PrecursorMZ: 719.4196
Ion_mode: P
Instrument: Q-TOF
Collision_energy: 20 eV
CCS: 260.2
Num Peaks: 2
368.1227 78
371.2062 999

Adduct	[2M+Na]+
Neutral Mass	348.2161
Formula	C18H28N4O3
Precursor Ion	C36H56N8NaO6+
